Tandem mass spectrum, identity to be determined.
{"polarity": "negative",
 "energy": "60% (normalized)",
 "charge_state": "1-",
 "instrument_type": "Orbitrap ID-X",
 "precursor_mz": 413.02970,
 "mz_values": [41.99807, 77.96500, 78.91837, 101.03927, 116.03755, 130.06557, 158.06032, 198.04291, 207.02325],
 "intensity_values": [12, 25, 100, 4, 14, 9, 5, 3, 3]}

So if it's [M-H]-, the molecule itself is 413.02970 + 1.0073 = 414.0370 Da.
The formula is C20H16BrFN2O2 (-2.3 ppm, RDBE 13).
Fragment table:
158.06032 C10H8NO-, loss of C10H7BrFNO
130.06557 C9H8N-, loss of C11H7BrFNO2
101.03927 C8H5-, loss of C12H10BrFN2O2
78.91837 Br-, loss of C20H15FN2O2; bromide
41.99807 CNO-, loss of C19H15BrFNO; cyanate
Result: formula C20H16BrFN2O2, SMILES Cn1cc(C(=O)NC2CC2c2ccc(Br)c(F)c2)c2ccccc2c1=O
